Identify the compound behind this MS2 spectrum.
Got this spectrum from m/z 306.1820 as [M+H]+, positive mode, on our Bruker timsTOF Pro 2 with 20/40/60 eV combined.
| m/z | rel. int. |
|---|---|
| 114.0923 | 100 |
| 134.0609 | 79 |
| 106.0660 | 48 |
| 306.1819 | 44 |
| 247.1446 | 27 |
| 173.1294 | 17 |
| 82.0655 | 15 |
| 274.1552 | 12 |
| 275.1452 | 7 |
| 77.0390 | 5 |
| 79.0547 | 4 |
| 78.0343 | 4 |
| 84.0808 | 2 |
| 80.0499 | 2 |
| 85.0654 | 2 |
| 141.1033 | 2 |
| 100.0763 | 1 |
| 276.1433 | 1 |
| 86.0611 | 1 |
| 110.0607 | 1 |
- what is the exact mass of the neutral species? 305.1739
- Precursor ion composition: C16H24N3O3+
- Peak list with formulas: 274.1552 C15H20N3O2+; 247.1446 C14H19N2O2+; 173.1294 C8H17N2O2+; 134.0609 C8H8NO+; 114.0923 C6H12NO+; 106.0660 C7H8N+; 82.0655 C5H8N+; 77.0390 C6H5+
- Label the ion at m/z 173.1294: C8H17N2O2+
- Neutral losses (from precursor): CH4O (methanol) to 274.1552
- Proposed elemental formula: C16H23N3O3
- What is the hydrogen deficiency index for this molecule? 7
- Notes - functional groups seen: amide; methoxy; pyridine; pyrrolidine
- Proposed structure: CNC(=O)C1(COC)CCCN1C(=O)Cc1cccnc1C
- What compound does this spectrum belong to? 2-(methoxymethyl)-N-methyl-1-[2-(2-methylpyridin-3-yl)acetyl]pyrrolidine-2-carboxamide
